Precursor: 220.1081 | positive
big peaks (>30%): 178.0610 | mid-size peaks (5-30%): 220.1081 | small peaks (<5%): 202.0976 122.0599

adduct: [M+H]+
candidate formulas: C11H13N3O2 (+0.2 ppm), C6H14ClN7 (+4.1 ppm)
formula: C11H13N3O2
neutral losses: C3H6 (propene) to 178.0610
smiles: Cc1cc(C(=O)O)c2cnn(C(C)C)c2n1
instrument: Orbitrap ID-X
collision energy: 30% (normalized)
